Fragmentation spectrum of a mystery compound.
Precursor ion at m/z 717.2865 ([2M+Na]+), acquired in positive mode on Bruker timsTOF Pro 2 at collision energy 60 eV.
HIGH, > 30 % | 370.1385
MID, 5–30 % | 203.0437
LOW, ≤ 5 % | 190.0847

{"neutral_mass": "347.1481", "fragments": "370.1385 C17H21N3NaO5+, 203.0437 C8H8N2NaO3+", "formula": "C17H21N3O5", "groups": "amide; urea; morpholine; furan", "name": "N-{2-[(furan-2-yl)formamido]ethyl}-3-(5-methylfuran-2-yl)morpholine-4-carboxamide", "smiles": "Cc1ccc(C2COCCN2C(=O)NCCNC(=O)c2ccco2)o1"}
